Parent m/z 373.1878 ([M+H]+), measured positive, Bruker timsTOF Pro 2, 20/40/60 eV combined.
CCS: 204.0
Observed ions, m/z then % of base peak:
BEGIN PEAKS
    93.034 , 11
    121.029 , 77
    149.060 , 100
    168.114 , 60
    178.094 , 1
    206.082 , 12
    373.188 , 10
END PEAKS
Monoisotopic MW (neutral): 372.1798
What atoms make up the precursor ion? C19H25N4O4+
Assign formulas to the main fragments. 206.082 C11H12NO3+, 168.114 C8H14N3O+, 149.060 C9H9O2+, 121.029 C7H5O2+, 93.034 C6H5O+
Composition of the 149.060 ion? C9H9O2+
From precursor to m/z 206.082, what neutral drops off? C8H13N3O
Identify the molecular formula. C19H24N4O4
double_bond_equivalents: 10
Detected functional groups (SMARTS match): amide, benzene ring, pyrazole
Candidate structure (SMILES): CCOc1ccc(C(=O)NCC(=O)Nc2cnn(CC3CCCO3)c2)cc1
What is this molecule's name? 2-[(4-ethoxyphenyl)formamido]-N-{1-[(oxolan-2-yl)methyl]-1H-pyrazol-4-yl}acetamide
